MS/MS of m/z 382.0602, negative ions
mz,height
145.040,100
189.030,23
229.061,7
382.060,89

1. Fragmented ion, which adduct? [M-H]-
2. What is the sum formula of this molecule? C19H14ClN3O4
3. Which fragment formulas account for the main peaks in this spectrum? 229.061 C12H9N2O3-; 189.030 C9H5N2O3-; 145.040 C8H5N2O-
4. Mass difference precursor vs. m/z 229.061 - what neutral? C7H4ClNO
5. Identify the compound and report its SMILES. C1(=O)C(OC(=O)c2n[nH]c(=O)c3ccccc23)CCN1c1ccccc1Cl
6. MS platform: Orbitrap ID-X
7. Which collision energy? NCE 20%
